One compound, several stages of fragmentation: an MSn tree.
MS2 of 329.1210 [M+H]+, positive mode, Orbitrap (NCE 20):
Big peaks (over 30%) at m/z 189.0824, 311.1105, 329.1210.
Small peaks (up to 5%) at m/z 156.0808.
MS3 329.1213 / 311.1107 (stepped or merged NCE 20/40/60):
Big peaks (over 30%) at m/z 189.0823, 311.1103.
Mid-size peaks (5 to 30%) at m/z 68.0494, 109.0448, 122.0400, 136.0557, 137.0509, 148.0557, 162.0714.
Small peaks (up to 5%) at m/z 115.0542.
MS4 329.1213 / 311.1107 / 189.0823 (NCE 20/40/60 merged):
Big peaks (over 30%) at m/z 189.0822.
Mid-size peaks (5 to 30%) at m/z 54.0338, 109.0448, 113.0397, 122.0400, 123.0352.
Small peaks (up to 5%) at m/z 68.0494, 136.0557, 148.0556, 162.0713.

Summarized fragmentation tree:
C17H15F2N4O+, minus H2O gives C17H13F2N4+, minus C6H3FN2 gives C11H10FN2+
1. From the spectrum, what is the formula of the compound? C17H14F2N4O
2. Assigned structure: O=C(NCCc1ccn(-c2ccc(F)cc2)n1)c1ccc(F)cn1
